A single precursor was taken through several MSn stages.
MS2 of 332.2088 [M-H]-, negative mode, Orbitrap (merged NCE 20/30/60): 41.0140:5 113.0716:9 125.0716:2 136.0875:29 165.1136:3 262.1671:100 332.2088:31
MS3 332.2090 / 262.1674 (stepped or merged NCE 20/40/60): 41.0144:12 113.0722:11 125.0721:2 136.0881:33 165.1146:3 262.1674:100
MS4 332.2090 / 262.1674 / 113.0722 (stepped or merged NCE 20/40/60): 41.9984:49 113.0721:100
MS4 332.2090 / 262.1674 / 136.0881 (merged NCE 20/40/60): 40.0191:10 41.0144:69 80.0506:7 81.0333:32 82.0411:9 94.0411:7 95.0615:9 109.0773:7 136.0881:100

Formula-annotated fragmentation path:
C17H26N5O2-, minus C4H6O gives C13H20N5O-, minus C8H11N3 gives C5H9N2O-
C17H26N5O2-, minus C4H6O gives C13H20N5O-, minus C6H10N2O gives C7H10N3-
{"formula": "C17H27N5O2", "smiles": "C1CCCCc2nnc(CNC(=O)C3CCCN3C(=O)CCC)n21"}
